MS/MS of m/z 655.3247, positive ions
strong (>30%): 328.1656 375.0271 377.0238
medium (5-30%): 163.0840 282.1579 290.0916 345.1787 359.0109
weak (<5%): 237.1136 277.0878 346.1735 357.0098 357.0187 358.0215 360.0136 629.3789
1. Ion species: [2M+H]+
2. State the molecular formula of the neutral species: C18H21N3O3
3. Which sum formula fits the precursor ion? C36H43N6O6+
4. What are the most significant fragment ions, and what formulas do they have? 328.1656 C18H22N3O3+
5. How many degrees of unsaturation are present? 10
6. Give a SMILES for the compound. CC1CCn2ncc(C(=O)NC(Cc3ccccc3)C(=O)O)c2C1
7. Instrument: Bruker timsTOF Pro 2
8. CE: stepped 20/40/60 eV
9. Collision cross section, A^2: 245.0
